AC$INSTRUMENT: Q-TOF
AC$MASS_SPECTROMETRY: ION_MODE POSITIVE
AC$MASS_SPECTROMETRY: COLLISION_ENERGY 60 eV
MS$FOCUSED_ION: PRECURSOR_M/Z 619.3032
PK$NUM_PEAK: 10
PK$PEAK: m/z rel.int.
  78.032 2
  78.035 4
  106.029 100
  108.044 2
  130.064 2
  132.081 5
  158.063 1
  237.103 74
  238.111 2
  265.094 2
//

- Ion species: [2M+H]+
- Give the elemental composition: C18H19N3O2
- Main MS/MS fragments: 237.103 C15H13N2O+, 132.081 C9H10N+, 106.029 C6H4NO+, 78.035 C5H4N+
- Give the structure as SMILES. CCNC(=O)C1Cc2ccccc2CN1C(=O)c1cccnc1
